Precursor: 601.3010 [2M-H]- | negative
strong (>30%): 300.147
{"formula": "C15H19N5O2", "fragments": "300.147 C15H18N5O2-", "instrument": "Bruker timsTOF Pro 2", "collision_energy": "20 eV", "ccs": "246.1"}
